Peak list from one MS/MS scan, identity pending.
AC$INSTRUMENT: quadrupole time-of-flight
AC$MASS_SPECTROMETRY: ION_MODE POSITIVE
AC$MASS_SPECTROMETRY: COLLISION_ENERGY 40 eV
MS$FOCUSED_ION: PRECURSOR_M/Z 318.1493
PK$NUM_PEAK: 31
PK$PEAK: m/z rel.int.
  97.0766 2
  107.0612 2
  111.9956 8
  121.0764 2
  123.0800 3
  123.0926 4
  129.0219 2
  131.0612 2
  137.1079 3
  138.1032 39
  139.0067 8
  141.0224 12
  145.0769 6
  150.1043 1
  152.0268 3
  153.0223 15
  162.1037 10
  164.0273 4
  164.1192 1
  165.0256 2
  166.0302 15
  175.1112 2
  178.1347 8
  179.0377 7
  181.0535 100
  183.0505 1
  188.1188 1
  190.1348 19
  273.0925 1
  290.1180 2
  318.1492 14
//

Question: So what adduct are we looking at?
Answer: [M+H]+
Question: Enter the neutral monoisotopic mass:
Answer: 317.1407
Question: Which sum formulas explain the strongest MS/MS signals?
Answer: 190.1348 C11H16N3+; 181.0535 C9H10ClN2+; 178.1347 C10H16N3+; 166.0302 C8H7ClN2+; 153.0223 C7H6ClN2+; 141.0224 C6H6ClN2+; 139.0067 C6H4ClN2+; 138.1032 C7H12N3+
Question: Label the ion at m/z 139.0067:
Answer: C6H4ClN2+
Question: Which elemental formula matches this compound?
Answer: C16H20ClN5
Question: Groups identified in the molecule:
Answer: aniline nitrogen, pyridine, pyrrolidine, pyrimidine, aryl chloride
Question: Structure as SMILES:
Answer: CCc1cc(NC2CCN(c3ncccc3Cl)C2)nc(C)n1
